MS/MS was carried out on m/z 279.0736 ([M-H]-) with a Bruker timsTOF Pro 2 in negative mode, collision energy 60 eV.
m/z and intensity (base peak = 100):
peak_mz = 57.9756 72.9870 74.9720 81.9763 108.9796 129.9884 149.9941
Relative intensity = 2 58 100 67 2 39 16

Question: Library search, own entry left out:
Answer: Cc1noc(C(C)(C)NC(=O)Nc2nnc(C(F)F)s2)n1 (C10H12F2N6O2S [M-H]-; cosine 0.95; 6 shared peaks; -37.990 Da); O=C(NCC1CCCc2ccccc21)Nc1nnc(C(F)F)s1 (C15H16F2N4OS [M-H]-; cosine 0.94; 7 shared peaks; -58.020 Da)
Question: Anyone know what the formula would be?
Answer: C9H14F2N4O2S
Question: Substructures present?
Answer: alcohol, urea
Question: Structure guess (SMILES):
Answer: c1(C(F)F)nnc(NC(=O)NCC(O)C(C)C)s1
